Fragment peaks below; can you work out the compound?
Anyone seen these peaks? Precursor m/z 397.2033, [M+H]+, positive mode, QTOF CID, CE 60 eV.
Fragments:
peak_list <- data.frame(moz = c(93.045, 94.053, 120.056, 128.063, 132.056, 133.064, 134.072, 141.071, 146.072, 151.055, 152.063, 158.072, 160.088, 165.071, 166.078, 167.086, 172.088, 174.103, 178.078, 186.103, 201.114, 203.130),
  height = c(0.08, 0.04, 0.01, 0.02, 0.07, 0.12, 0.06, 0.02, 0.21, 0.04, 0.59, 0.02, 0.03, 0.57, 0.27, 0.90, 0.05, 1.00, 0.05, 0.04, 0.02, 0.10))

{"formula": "C25H24N4O", "smiles": "O=C(C(c1ccccc1)c1ccccc1)N1CCCC(c2nnc3ccccn23)C1", "name": "2,2-diphenyl-1-(3-{[1,2,4]triazolo[4,3-a]pyridin-3-yl}piperidin-1-yl)ethan-1-one"}
